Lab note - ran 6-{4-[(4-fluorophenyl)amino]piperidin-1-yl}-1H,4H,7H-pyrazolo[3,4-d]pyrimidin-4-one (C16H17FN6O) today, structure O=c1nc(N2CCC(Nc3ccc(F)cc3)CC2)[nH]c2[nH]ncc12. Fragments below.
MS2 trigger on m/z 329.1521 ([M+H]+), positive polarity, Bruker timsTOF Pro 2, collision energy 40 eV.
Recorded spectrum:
84.0812|5
122.0358|4
135.0307|63
148.0512|2
164.0573|100
190.0729|24
218.1045|27
